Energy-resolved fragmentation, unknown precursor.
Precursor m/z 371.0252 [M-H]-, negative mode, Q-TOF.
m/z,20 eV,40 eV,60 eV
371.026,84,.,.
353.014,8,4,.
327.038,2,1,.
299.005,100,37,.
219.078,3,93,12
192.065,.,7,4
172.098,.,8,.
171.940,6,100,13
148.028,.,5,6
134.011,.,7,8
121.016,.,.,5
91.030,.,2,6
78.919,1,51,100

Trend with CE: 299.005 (C11H12BrN2O3-) dominant early, 78.919 (Br-) dominant late.
{"fragments": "299.005 C11H12BrN2O3-; 219.078 C11H11N2O3-; 171.940 C5H3BrNO-; 78.919 Br-", "formula": "C14H17BrN2O5", "smiles": "C(=O)(O)CCN(CC1CCCO1)C(=O)c1c[nH]c(=O)c(Br)c1"}
